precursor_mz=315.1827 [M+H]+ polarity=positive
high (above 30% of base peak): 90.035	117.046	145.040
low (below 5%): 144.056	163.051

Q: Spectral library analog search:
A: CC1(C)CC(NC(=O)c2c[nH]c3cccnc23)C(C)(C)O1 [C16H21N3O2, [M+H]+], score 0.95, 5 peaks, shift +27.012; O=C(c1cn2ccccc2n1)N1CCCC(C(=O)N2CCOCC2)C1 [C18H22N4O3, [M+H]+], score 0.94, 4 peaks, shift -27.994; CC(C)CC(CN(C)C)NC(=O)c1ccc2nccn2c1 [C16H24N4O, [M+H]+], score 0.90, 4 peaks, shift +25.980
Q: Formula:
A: C17H22N4O2
Q: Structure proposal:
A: C1C(C(=O)NCCC)CCCN1C(=O)c1cn2ccccc2n1
Q: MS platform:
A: Bruker timsTOF Pro 2
Q: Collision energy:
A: 60 eV
Q: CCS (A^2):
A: 176.2
